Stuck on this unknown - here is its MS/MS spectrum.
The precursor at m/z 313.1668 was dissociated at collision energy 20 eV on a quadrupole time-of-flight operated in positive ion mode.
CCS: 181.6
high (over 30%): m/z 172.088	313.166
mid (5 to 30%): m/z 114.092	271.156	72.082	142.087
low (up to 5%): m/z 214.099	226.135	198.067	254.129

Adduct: [M+H]+
Neutral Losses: C2H2O (ketene) to 271.156
Formula: C17H20N4O2
Smiles: c1cccc(-c2ncc(NC(=O)C(CCC)NC(C)=O)cn2)c1
